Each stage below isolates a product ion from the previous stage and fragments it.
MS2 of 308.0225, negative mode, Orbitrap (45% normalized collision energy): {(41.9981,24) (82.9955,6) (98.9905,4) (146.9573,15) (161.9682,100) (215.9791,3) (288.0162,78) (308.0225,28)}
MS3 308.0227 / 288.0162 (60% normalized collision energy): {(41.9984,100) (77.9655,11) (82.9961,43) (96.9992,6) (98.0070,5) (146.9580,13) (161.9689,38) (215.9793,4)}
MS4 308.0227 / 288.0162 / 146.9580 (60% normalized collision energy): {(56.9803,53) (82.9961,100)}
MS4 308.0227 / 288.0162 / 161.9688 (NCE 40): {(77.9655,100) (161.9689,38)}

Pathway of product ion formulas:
C11H12F2NO3S2-, minus FH gives C11H11FNO3S2-, minus C7H8FNO gives C4H3O2S2-
C11H12F2NO3S2-, minus FH gives C11H11FNO3S2-, minus C7H7FO gives C4H4NO2S2-
1. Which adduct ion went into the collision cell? [M-H]-
2. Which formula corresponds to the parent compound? C11H13F2NO3S2
3. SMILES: O=C(NS(=O)(=O)c1ccsc1)C1CCCC(F)(F)C1
